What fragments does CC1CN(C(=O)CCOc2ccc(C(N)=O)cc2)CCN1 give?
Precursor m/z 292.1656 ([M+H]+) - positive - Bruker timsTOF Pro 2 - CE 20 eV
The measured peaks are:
101.108, 8; 155.118, 100; 235.108, 3; 275.139, 62; 292.166, 41
Ion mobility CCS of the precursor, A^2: 158.9
